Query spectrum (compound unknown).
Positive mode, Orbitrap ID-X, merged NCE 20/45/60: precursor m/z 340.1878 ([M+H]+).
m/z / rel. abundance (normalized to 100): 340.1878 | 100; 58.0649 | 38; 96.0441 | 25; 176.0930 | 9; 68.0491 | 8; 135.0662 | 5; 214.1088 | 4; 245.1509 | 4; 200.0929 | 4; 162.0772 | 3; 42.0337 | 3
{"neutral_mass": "339.1808", "fragments": "245.1509 C12H17N6+, 214.1088 C11H12N5+, 200.0929 C10H10N5+, 176.0930 C8H10N5+, 135.0662 C6H7N4+, 96.0441 C5H6NO+, 68.0491 C4H6N+, 58.0649 C3H8N+", "formula": "C17H21N7O", "rdbe": "11", "smiles": "Cc1cc(CN2CC3CN(c4ncnc5c4ncn5C)CC3C2)on1"}
